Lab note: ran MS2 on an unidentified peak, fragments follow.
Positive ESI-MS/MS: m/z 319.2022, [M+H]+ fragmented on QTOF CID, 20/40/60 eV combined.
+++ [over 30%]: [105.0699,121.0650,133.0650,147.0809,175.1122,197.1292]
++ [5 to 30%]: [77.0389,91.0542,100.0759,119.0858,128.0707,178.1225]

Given [M+H]+, one obtains M = 319.2022 - 1.0073 = 318.1949 Da.
Candidates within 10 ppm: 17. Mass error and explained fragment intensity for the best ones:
C11H26N8OS -0.3 ppm, 51%
C18H26N2O3 +1.8 ppm, 100%
C12H27N6O2P +5.1 ppm, 56%
C11H23FN8O2 +6.7 ppm, 81%
C16H25F3N2O +9.5 ppm, 41%
Since C18H26N2O3 explains more fragment intensity than any rival, it was chosen (+1.8 ppm, RDBE 7).
Major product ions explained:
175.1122 C12H15O+, loss of C6H12N2O2
147.0809 C10H11O+, loss of C8H16N2O2
133.0650 C9H9O+, loss of C9H18N2O2
121.0650 C8H9O+, loss of C10H18N2O2
105.0699 C8H9+, loss of C10H18N2O3
Fragment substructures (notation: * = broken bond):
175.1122 *Cc1ccc(C)cc1OCC1CC1
147.0809 *c1ccc(*)c(OCC2CC2)c1
133.0650 *COc1cc(C)ccc1C*
105.0699 *Cc1ccc(C)cc1*
Structure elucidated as CC(=O)NC(C)(C)C(=O)NCc1ccc(C)cc1OCC1CC1; its formula is C18H26N2O3.
